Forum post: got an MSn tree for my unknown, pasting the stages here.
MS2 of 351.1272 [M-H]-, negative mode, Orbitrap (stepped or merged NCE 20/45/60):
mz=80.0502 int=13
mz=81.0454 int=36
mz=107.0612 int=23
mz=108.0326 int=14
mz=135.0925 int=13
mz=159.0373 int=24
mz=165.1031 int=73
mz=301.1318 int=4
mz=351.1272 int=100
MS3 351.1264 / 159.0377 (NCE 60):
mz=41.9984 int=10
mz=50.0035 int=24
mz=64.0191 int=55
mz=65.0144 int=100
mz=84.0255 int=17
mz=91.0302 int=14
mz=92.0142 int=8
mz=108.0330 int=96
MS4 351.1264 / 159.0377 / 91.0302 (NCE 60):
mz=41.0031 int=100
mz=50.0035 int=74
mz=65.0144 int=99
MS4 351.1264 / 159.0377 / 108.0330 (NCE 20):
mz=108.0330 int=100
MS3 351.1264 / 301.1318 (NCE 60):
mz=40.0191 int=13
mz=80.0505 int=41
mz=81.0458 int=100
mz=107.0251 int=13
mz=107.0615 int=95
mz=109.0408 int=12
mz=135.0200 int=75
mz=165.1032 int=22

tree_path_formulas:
C16H17F2N4O3-, minus C10H12N2O2 gives C6H5F2N2O-, minus CH2F2O gives C5H3N2-
C16H17F2N4O3-, minus C10H12N2O2 gives C6H5F2N2O-, minus CHF2 gives C5H4N2O-
C16H17F2N4O3-, minus CF2 gives C15H17N4O3-
FORMULA	C16H18F2N4O3
SMILES	Cc1c(C(=O)Nc2ccc(OC(F)F)nc2)cnn1C1CCOCC1
